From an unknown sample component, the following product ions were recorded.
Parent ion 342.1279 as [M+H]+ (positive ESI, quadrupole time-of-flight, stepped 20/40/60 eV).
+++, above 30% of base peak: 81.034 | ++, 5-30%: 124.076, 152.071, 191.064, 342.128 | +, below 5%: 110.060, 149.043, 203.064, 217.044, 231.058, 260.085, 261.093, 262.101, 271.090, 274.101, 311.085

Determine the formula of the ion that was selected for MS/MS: C18H20N3O2S+. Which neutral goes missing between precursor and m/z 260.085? C5H6O. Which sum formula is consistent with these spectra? C18H19N3O2S. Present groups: amide; tertiary amine; benzene ring; furan; thiazole. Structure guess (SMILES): Cc1nc(NC(=O)CN(C)Cc2ccco2)sc1-c1ccccc1. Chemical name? 2-{[(furan-2-yl)methyl](methyl)amino}-N-(4-methyl-5-phenyl-1,3-thiazol-2-yl)acetamide.
